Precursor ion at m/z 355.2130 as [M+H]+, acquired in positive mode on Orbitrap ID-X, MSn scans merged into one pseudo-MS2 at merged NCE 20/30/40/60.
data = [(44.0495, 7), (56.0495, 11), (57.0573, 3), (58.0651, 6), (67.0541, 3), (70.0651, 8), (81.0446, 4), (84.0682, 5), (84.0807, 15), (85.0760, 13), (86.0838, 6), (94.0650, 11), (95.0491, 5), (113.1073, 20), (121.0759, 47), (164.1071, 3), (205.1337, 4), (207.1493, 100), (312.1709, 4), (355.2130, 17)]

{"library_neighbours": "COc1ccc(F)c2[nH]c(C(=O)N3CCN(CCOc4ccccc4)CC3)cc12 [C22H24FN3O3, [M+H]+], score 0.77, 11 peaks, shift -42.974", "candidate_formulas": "C12H28ClFN8O (-0.4 ppm), C20H26N4O2 (+0.4 ppm), C20H34OS2 (+1.7 ppm); 21 CHNOPSFCl formulas within 5 ppm", "formula": "C20H26N4O2", "smiles": "O=C(C1CCc2[nH]ncc2C1)N1CCN(CCOc2ccccc2)CC1"}
